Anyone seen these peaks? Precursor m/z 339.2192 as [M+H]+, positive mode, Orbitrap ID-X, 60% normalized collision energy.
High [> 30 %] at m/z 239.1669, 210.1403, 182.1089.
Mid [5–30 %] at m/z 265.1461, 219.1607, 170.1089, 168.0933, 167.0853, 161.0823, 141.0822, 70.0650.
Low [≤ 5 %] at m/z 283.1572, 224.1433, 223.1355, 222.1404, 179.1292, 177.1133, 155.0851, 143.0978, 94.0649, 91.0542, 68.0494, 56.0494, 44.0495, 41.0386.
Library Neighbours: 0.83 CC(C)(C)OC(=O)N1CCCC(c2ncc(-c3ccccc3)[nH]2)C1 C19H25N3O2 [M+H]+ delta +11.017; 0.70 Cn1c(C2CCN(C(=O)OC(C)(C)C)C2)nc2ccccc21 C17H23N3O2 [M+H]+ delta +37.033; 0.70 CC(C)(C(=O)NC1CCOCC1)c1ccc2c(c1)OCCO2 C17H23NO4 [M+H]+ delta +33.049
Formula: C17H27FN4O2
Fragments: 239.1669 C12H20FN4+; 219.1607 C12H19N4+; 210.1403 C11H17FN3+; 182.1089 C9H13FN3+; 170.1089 C8H13FN3+; 168.0933 C8H11FN3+; 141.0822 C7H10FN2+; 70.0650 C4H8N+
Rdbe: 6
Smiles: CC(C)c1ncnc(N(C)CC2CN(C(=O)OC(C)(C)C)C2)c1F
